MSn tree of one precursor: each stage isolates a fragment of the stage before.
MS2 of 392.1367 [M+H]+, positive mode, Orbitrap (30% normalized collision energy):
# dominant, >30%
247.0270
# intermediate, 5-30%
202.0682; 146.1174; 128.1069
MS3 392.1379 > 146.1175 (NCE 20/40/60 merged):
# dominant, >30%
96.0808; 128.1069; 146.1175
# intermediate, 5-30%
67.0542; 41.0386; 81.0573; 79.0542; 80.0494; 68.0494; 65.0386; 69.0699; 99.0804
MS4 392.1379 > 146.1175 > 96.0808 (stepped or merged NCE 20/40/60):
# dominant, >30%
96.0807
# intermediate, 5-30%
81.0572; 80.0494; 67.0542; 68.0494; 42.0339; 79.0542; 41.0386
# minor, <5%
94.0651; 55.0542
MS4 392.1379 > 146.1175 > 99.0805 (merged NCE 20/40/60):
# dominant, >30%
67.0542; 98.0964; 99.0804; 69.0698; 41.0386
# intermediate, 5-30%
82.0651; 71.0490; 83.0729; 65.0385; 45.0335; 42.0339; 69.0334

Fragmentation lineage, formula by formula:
C19H23ClN3O4+ -(C12H7ClN2O2)-> C7H16NO2+ -(CH6O2)-> C6H10N+
C19H23ClN3O4+ -(C12H7ClN2O2)-> C7H16NO2+ -(CH5NO)-> C6H11O+
{"formula": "C19H22ClN3O4", "smiles": "N1(C(=O)Nc2ccnc(Oc3ccccc3Cl)c2)CCC(O)(COC)CC1"}
